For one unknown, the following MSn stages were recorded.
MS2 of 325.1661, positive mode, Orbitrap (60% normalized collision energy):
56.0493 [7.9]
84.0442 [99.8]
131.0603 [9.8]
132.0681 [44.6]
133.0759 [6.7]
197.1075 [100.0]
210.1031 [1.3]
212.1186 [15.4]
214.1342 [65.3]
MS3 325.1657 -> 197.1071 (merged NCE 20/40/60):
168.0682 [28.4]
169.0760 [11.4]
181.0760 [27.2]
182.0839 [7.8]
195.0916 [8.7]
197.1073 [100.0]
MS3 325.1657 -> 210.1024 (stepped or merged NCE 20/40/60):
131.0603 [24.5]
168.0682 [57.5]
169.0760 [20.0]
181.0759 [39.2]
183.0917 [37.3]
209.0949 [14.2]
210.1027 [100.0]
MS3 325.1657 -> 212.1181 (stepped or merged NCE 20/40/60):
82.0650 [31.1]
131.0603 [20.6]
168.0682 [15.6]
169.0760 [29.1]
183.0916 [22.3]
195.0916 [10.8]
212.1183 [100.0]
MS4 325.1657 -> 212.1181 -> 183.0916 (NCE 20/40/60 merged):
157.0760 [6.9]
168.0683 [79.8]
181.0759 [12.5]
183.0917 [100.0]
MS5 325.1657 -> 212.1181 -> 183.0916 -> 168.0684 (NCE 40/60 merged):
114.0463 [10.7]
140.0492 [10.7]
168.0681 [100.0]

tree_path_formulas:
C18H21N4O2+ -(C5H8N2O2)-> C13H13N2+
C18H21N4O2+ -(C5H9NO2)-> C13H12N3+
C18H21N4O2+ -(C5H7NO2)-> C13H14N3+ -(CH3N)-> C12H11N2+ -(CH3)-> C11H8N2+
{"adduct": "[M+H]+", "formula": "C18H20N4O2", "smiles": "O=C1CCC(C(=O)N2CCC(c3ccc4cccnc4n3)CC2)N1"}
